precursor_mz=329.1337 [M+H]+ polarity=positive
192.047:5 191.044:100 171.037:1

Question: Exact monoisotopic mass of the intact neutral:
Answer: 328.1259
Question: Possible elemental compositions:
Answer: C13H15F3N6O (+1.5 ppm), C10H22ClFN6OS (+4.8 ppm), C12H19F3N2O5 (+5.5 ppm); 58 CHNOPSFCl formulas within 10 ppm
Question: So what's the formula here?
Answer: C13H15F3N6O
Question: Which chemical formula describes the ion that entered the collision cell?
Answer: C13H16F3N6O+
Question: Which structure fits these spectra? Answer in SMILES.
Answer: Cc1nn(CC(F)(F)F)cc1C(=O)Nc1nnc(C)n1C1CC1
Question: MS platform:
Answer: Bruker timsTOF Pro 2
Question: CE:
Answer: 40 eV
Question: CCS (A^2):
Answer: 172.0
